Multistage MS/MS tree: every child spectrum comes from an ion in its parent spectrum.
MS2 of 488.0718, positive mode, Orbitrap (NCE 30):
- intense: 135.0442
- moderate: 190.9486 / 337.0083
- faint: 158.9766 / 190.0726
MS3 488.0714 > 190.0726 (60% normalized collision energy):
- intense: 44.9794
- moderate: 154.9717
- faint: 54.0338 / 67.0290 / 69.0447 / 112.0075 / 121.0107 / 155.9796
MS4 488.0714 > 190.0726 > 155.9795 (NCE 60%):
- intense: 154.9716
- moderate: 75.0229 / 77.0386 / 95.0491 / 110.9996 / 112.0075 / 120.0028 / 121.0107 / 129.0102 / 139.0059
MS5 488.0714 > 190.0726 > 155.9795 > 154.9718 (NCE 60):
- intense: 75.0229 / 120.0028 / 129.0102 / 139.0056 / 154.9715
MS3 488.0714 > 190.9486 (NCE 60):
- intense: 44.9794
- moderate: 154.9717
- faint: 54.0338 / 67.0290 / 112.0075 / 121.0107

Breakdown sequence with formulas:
C22H20Cl2N5O2S+ -(C14H12Cl2OS)-> C8H8N5O+
C22H20Cl2N5O2S+ -(C15H15N5O2)-> C7H5Cl2S+
Ion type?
[M+H]+
What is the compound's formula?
C22H19Cl2N5O2S
Structural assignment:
COc1ccc(C(=O)NCCc2nnc3ccc(SCc4ccc(Cl)cc4Cl)nn23)cc1
